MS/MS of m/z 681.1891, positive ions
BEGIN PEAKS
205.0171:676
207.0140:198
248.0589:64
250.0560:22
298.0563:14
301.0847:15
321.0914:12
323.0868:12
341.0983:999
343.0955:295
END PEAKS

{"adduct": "[2M+H]+", "formula": "C15H15ClF2N4O", "smiles": "O=C(c1ccn(-c2ccccc2Cl)n1)N1CCNCC1C(F)F", "instrument": "Bruker timsTOF Pro 2", "collision_energy": "stepped 20/40/60 eV", "ccs": "251.3"}
